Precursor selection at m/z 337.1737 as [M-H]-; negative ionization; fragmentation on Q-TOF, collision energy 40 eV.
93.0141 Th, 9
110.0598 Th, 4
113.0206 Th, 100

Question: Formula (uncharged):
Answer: C18H24F2N2O2
Question: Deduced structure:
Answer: CC(C)N1CCC(NC(=O)C2CCOC2)C1c1ccc(F)c(F)c1
